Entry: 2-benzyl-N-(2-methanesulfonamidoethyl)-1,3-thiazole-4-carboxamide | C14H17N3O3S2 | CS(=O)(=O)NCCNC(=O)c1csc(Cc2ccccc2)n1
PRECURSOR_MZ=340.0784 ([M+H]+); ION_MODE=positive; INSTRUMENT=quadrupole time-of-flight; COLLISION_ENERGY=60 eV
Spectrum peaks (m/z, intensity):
202.0328:16 201.0474:2 174.0363:5 173.0295:8 147.0270:6 136.0152:5 134.0189:100 130.0658:5 123.0271:10 123.0015:4 116.0500:2 103.0548:4 91.0547:89
Ion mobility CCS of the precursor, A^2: 174.8
